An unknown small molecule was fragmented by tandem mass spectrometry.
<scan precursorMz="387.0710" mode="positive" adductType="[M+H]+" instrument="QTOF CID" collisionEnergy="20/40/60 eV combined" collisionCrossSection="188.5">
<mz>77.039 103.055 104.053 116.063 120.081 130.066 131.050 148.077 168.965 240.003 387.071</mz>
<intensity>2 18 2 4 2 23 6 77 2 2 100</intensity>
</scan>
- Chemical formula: C19H19BrN2O2
- Can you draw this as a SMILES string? O=C(NC1CCCc2[nH]c(=O)ccc21)C1(c2cccc(Br)c2)CC1
